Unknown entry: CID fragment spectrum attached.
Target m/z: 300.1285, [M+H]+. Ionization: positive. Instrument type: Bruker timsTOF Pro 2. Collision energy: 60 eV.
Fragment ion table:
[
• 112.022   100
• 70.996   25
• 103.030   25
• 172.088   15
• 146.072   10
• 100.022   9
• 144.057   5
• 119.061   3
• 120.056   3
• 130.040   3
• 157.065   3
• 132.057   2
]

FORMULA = C15H17N5S
SMILES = Cc1ncc(CN2CCN(c3ccc(C#N)cn3)CC2)s1
